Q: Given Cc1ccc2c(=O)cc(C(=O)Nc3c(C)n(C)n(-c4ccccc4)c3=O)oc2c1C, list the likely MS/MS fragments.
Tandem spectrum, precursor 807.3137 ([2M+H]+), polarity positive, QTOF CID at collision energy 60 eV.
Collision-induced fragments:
≤ 5 %: 145.0650 [C10H9O+]
5–30 %: 304.0975, 283.1090, 226.0876, 129.0701 [C10H9+]
> 30 %: 404.1616 [C23H22N3O4+], 386.1504 [C23H20N3O3+], 201.0557 [C12H9O3+]
Collision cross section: 276.8
